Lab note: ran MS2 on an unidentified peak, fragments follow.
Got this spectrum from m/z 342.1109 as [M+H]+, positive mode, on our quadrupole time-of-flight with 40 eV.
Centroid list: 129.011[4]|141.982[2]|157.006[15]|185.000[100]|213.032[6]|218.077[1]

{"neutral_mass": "341.1030", "precursor_ion": "C16H21ClNO5+", "fragments": "213.032 C10H10ClO3+, 185.000 C8H6ClO3+, 157.006 C7H6ClO2+", "formula": "C16H20ClNO5", "rdbe": "7", "groups": "carboxylic acid, amide, methoxy, benzene ring, piperidine, aryl chloride", "smiles": "C(=O)(O)C1CCCCN1C(=O)c1cc(Cl)c(OCC)c(OC)c1"}
